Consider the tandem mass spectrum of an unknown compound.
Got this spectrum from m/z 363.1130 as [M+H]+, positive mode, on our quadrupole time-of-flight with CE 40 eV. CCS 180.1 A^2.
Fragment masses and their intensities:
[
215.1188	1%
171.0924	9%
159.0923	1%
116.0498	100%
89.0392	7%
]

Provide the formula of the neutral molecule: C16H18N4O4S. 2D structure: Cc1noc(C2CCC(CNS(=O)(=O)Cc3cccc(C#N)c3)O2)n1.
